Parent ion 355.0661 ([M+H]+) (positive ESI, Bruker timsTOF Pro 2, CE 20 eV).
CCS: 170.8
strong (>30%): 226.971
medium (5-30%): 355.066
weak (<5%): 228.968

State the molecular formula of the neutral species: C15H19BrN2O3. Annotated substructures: lactam; tertiary amine; benzene ring; aryl bromide. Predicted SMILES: CC1CC(=O)NCCN1Cc1cc2c(cc1Br)OCCO2.
